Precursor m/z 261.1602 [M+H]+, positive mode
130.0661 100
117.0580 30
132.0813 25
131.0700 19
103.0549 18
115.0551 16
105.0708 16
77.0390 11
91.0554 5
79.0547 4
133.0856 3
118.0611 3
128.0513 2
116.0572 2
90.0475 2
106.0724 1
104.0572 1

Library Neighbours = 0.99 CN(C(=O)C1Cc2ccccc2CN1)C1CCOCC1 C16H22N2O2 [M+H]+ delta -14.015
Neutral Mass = 260.1525
Formula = C15H20N2O2
Fragments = 132.0813 C9H10N+, 130.0661 C9H8N+, 117.0580 C8H7N+, 115.0551 C9H7+, 103.0549 C8H7+
Diagnostic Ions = 91.0554 = benzyl/tropylium; 77.0390 = phenyl
Groups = amide, secondary amine, benzene ring
Name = N-(oxan-4-yl)-1,2,3,4-tetrahydroisoquinoline-3-carboxamide
Smiles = N(C(=O)C1Cc2ccccc2CN1)C1CCOCC1
Instrument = Bruker timsTOF Pro 2
Collision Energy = 60 eV
Ccs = 166.2
